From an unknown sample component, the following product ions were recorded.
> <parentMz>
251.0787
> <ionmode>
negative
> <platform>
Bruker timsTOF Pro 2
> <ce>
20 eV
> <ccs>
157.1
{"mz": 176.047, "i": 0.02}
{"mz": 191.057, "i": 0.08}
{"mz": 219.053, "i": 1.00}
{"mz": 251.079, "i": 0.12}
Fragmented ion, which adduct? [M-H]-. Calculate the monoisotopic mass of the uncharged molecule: 252.0859. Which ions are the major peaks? 219.053 C9H7N4O3-; 191.057 C8H7N4O2-. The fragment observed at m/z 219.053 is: C9H7N4O3-. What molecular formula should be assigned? C10H12N4O4. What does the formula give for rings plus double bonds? 7. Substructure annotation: ester, methoxy, imidazole, pyrimidine. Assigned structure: COC(=O)CCc1nc2c([nH]1)c(=O)[nH]c(=O)n2C.
